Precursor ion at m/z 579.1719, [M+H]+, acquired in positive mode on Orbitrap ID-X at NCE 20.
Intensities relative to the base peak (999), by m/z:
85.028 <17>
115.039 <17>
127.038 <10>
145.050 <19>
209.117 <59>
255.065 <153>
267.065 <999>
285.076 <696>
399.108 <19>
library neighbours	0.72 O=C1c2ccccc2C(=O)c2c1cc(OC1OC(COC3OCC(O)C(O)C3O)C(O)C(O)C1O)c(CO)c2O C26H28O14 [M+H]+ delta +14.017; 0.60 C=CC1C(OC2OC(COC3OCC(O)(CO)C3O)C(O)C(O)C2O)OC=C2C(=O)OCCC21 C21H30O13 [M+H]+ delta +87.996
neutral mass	578.1636
candidate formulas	C14H28F5N8O9P (+1.6 ppm), C27H30O14 (+1.8 ppm), C23H25F6N6O3P (+2.8 ppm); 402 CHNOPSFCl formulas within 5 ppm
formula	C27H30O14
class	Anthraquinones
smiles	COc1c(CO)c(OC2OC(COC3OCC(O)C(O)C3O)C(O)C(O)C2O)cc2c1C(=O)c1ccccc1C2=O
name	damnacanthol-3-O-beta-primeveroside
main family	Rubiaceae
